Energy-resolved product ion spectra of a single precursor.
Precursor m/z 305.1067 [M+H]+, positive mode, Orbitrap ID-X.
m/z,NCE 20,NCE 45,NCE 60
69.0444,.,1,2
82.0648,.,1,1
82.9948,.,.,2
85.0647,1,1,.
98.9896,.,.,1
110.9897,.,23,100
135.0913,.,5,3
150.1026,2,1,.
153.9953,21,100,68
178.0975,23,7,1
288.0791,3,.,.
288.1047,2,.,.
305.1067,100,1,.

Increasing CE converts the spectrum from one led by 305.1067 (C14H17N4O2S+) to one led by 110.9897 (C5H3OS+).
fragments	178.0975 C9H12N3O+, 153.9953 C6H4NO2S+, 110.9897 C5H3OS+
formula	C14H16N4O2S
name	5-[4-(1H-imidazol-2-yl)piperidine-1-carbonyl]thiophene-2-carboxamide
smiles	NC(=O)c1ccc(C(=O)N2CCC(c3ncc[nH]3)CC2)s1
